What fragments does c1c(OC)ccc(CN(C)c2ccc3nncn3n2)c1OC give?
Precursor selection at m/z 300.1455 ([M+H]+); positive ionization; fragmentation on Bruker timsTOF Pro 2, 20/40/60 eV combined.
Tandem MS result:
strong (>30%): 121.065 [C8H9O+] 151.076 [C9H11O2+] 300.146 [C15H18N5O2+]
medium (5-30%): 77.039 [C6H5+] 78.047 [C6H6+] 91.055 [C7H7+]
weak (<5%): 106.042 148.062 [C6H6N5+]
